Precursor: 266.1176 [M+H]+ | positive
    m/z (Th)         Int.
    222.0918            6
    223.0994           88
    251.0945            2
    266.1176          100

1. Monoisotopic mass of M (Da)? 265.1103
2. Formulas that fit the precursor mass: C17H15NO2 (+0.2 ppm), C7H13F2N7O2 (+1.7 ppm), C10H15N7S (-2.4 ppm); 11 CHNOPSFCl formulas within 5 ppm
3. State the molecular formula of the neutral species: C17H15NO2
4. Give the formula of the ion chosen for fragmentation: C17H16NO2+
5. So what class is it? Phenylquinolines
6. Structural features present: phenol; methoxy; benzene ring; pyridine
7. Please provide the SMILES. COc1ccc2c(-c3ccc(O)c(C)c3)ccnc2c1
8. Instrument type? Orbitrap ID-X
9. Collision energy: NCE 20/60 merged
